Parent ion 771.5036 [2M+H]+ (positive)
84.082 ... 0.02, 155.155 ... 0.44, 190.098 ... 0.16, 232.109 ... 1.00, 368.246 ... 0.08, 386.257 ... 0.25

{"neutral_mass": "385.2478", "formula": "C21H31N5O2", "precursor_ion": "C42H63N10O4+", "fragments": "386.257 C21H32N5O2+, 368.246 C21H30N5O+, 232.109 C12H14N3O2+, 190.098 C10H12N3O+, 155.155 C9H19N2+", "smiles": "Cc1nn(C)c2[nH]c(=O)c(CCC(=O)N3CCC(CN4CCCC4)C3)c(C)c12", "instrument": "Bruker timsTOF Pro 2", "collision_energy": "60 eV", "ccs": "265.0"}
